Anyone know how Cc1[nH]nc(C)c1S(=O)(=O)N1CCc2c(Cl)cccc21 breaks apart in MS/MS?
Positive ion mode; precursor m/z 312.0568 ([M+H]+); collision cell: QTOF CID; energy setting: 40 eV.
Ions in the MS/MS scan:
[161.0390, 16]; [153.0347, 79]; [152.0272, 78]; [144.0356, 2]; [117.0583, 15]
[97.0763, 23]; [96.0690, 100]; [95.0612, 23]; [81.0457, 3]
Ion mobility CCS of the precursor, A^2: 169.2
